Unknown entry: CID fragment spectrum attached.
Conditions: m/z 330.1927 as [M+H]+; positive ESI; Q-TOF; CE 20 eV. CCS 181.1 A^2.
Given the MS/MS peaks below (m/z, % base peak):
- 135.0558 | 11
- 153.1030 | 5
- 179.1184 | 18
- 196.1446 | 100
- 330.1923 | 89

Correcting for [M+H]+, the parent compound comes out at 330.1927 - 1.0073 = 329.1854 Da.
Even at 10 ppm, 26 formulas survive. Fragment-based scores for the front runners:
C17H23N5O2 +0.8 ppm, 100%
C12H26F3N5S -2.1 ppm, 100%
C14H24FN5O3 -2.7 ppm, 100%
C15H28N3O3P -4.3 ppm, 100%
C14H27N5O2S -9.5 ppm, 100%
Candidate C17H23N5O2 preferred (+0.8 ppm, RDBE 9); candidates such as C12H26F3N5S achieve the same coverage only with more heteroatom kinds.
Taking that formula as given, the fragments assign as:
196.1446 C10H18N3O+, loss of C7H6N2O
179.1184 C10H15N2O+, loss of C7H9N3O
153.1030 C8H13N2O+, loss of C9H11N3O
135.0558 C7H7N2O+, loss of C10H17N3O
Bond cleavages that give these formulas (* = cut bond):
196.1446 *N1CCCC(c2nnc(CC)o2)C1C
179.1184 *CCCC(c1nnc(CC)o1)C(*)C
135.0558 *C(=O)c1n[nH]c2c1CCC2
The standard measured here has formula C17H23N5O2 and structure CCc1nnc(C2CCCN(C(=O)c3n[nH]c4c3CCC4)C2C)o1.
Caveat: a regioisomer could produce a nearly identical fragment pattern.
